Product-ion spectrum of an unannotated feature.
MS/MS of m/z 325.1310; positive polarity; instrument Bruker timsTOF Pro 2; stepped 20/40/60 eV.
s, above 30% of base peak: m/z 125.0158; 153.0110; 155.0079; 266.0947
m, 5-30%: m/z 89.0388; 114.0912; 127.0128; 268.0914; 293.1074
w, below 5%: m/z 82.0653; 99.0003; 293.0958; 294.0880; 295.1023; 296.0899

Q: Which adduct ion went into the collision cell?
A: [M+H]+
Q: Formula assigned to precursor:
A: C16H22ClN2O3+
Q: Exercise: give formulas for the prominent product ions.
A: 293.1074 C15H18ClN2O2+, 266.0947 C14H17ClNO2+, 153.0110 C8H6ClO+, 125.0158 C7H6Cl+, 114.0912 C6H12NO+, 89.0388 C7H5+
Q: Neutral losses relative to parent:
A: CH4O (methanol) to 293.1074
Q: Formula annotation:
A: C16H21ClN2O3
Q: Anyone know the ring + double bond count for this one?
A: 7
Q: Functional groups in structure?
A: amide, methoxy, benzene ring, pyrrolidine, aryl chloride
Q: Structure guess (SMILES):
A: CNC(=O)C1(COC)CCCN1C(=O)c1cc(C)cc(Cl)c1
